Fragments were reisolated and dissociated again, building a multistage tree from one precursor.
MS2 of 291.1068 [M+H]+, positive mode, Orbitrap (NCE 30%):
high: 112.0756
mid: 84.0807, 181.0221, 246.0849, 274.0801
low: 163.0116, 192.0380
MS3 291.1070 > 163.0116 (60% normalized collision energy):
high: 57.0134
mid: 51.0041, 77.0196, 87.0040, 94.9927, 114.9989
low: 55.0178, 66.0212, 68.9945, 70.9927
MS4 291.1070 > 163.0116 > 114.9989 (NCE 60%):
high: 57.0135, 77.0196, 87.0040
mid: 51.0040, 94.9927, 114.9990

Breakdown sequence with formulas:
C11H14F3N4O2+ -(C6H12N2O)-> C5H2F3N2O+ -(FHN2)-> C5HF2O+
Elemental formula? C11H13F3N4O2. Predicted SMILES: C1CCN(C(=O)c2cc(C(F)(F)F)[nH]n2)CC1C(N)=O.
